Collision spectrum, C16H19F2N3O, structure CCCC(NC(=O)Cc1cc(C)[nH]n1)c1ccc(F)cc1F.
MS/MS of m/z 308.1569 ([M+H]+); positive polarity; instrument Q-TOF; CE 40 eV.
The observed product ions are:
+++, > 30 %:
127.036 [C7H5F2+]
++, 5–30 %:
95.061 [C5H7N2+] / 123.056 [C6H7N2O+]
Collision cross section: 178.5
